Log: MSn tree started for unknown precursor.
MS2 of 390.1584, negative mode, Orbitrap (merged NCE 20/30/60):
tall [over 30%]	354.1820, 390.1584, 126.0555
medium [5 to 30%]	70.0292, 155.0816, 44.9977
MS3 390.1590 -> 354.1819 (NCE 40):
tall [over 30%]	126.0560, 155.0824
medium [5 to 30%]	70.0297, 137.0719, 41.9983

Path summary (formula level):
C20H25ClN3O3- -(ClH)-> C20H24N3O3-
adduct: [M+Cl]-
formula: C20H25N3O3
smiles: CC1(C(=O)NC2CC(=O)N(C3CC3c3ccccc3)C2)CCC(=O)NC1
